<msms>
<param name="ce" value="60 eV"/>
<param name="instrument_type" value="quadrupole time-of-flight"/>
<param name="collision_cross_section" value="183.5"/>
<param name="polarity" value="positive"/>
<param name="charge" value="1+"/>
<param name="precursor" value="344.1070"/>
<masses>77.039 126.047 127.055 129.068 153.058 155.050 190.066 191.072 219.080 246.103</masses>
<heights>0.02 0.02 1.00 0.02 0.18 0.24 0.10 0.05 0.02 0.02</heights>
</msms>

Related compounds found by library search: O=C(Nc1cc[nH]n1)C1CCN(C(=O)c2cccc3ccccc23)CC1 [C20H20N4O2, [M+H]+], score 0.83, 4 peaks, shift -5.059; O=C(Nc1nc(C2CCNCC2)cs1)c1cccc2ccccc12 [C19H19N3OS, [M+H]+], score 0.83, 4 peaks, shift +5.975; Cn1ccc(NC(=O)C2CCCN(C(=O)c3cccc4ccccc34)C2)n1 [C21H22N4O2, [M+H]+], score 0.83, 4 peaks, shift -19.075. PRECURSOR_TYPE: [M+H]+. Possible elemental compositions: C12H20F2NO6P (+0.3 ppm), C17H17N3O3S (+1.9 ppm), C19H15F2NO3 (-6.6 ppm), C11H19ClF5NO3 (+6.9 ppm), C14H19Cl2N5O (+8.9 ppm); 77 CHNOPSFCl formulas within 10 ppm. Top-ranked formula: C17H17N3O3S. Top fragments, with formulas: 155.050 C11H7O+; 127.055 C10H7+. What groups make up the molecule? amide; sulfone; benzene ring; pyrazole. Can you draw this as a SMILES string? CS(=O)(=O)CCn1ccc(NC(=O)c2ccc3ccccc3c2)n1.
